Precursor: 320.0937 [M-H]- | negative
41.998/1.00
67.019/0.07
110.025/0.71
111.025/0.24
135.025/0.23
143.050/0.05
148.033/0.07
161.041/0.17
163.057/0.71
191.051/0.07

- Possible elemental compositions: C13H21Cl2N3O2 (-0.3 ppm), C16H16FNO5 (-0.9 ppm), C8H18ClF2N5O4 (-1.7 ppm), C7H18F3N7S2 (-2.3 ppm), C11H16F5NO4 (+3.2 ppm); 27 CHNOPSFCl formulas within 5 ppm
- Assigned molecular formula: C16H16FNO5
- Elemental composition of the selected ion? C16H15FNO5-
- For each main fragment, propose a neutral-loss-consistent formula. 163.057 C10H8FO-; 110.025 C5H4NO2-; 41.998 CNO-
- Write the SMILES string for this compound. CC(CC(=O)O)NC(=O)c1ccc(COc2ccc(F)cc2)o1
- Instrument: Orbitrap ID-X
- Collision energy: NCE 60%
